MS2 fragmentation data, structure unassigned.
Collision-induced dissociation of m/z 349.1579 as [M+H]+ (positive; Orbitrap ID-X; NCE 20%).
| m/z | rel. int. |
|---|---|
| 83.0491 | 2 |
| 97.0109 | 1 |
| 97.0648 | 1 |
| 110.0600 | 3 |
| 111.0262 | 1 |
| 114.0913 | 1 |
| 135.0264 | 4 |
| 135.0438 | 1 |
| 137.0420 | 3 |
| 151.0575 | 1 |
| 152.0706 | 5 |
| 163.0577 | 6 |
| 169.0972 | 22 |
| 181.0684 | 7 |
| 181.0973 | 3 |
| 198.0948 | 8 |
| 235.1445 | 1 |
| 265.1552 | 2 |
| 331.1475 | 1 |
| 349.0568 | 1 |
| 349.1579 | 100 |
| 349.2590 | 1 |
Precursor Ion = C18H25N2O3S+
Formula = C18H24N2O3S
Smiles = c1(C)onc(C)c1CCC(=O)NCC1(c2ccsc2)CCOCC1
